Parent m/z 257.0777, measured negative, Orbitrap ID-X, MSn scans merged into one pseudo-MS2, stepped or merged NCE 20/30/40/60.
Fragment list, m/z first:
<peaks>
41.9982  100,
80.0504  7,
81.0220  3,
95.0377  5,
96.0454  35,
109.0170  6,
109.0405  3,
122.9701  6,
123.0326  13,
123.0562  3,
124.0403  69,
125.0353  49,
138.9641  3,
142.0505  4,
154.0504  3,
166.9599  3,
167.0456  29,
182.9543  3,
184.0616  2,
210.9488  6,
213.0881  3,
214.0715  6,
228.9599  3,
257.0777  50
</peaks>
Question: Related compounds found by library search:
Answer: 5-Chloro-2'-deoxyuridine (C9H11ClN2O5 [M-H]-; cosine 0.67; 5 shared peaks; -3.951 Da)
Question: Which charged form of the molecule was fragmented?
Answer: [M-H]-
Question: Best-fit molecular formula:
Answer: C10H14N2O6
Question: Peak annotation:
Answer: 125.0353 C5H5N2O2-, 124.0403 C6H6NO2-, 41.9982 CNO-
Question: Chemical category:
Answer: Nucleosides, nucleotides, and analogues / Pyrimidine nucleosides
Question: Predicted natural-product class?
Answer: Carbohydrates / Nucleosides
Question: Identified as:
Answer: 5-Methyluridine
Question: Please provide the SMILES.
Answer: Cc1cn(C2OC(CO)C(O)C2O)c(=O)[nH]c1=O
Question: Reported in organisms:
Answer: Ctenodiscus crispatus
